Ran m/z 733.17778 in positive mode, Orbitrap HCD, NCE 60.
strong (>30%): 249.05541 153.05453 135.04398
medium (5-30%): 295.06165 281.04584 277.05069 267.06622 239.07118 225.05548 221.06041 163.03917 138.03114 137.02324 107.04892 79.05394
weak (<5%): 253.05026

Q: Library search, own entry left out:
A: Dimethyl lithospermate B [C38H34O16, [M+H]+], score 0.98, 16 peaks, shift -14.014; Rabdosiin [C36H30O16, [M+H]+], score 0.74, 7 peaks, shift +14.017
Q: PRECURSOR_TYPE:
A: [M+H]+
Q: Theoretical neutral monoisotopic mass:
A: 732.1690
Q: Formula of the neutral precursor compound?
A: C37H32O16
Q: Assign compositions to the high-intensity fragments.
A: 249.05541 C16H9O3+; 221.06041 C15H9O2+; 153.05453 C8H9O3+; 135.04398 C8H7O2+; 107.04892 C7H7O+
Q: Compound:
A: 9'-Methyl lithospermate B
Q: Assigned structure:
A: COC(=O)C(Cc1ccc(O)c(O)c1)OC(=O)C=Cc1ccc(O)c2c1C(C(=O)OC(Cc1ccc(O)c(O)c1)C(=O)O)C(c1ccc(O)c(O)c1)O2
